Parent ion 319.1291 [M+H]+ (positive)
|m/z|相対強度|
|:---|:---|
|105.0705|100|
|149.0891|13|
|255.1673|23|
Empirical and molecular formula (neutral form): C14H20F2N2O2S
In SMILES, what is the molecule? Cc1ccccc1CS(=O)(=O)N1CCN(CC(F)F)CC1
Instrument: Bruker timsTOF Pro 2
CE: 20 eV
CCS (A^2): 168.4
